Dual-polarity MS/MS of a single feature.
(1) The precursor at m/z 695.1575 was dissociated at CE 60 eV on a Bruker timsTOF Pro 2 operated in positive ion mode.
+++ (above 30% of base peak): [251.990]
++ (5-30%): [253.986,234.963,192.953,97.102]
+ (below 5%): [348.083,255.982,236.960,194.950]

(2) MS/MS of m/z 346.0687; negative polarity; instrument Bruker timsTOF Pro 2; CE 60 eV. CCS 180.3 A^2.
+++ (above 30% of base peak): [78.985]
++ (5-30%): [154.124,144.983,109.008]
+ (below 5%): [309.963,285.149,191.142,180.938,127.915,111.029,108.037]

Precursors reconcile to 347.0751 from 695.1575 as [2M+H]+; 347.0760 from 346.0687 as [M-H]-.
- Elemental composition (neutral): C15H19ClFNO3S
- Note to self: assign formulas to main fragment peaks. from the [M-H]- precursor, 154.124 C9H16NO-, 78.985 CH3O2S-
- 2D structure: O=C(CS(=O)(=O)c1ccc(F)c(Cl)c1)NC1CCCCCC1
